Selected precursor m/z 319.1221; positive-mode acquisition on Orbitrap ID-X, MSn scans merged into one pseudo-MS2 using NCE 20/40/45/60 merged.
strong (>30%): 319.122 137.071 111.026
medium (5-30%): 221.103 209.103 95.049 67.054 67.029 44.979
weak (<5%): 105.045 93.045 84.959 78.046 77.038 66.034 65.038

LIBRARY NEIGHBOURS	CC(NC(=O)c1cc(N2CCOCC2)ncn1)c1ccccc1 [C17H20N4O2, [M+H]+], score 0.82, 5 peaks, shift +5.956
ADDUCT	[M+H]+
FORMULA	C15H18N4O2S
FRAGMENTS	221.103 C10H13N4O2+; 209.103 C9H13N4O2+; 111.026 C6H7S+
SMILES	O=C(NCCc1cccs1)c1cc(N2CCOCC2)ncn1
